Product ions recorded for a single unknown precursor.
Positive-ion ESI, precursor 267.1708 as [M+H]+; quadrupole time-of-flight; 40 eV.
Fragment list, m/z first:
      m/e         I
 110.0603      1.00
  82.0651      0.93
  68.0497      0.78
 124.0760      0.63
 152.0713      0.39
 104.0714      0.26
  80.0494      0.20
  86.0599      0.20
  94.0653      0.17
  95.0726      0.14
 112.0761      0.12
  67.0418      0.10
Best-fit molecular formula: C14H22N2O3. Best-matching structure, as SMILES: Cc1noc(C)c1CN(C)C(=O)C(C)OCC1CC1.
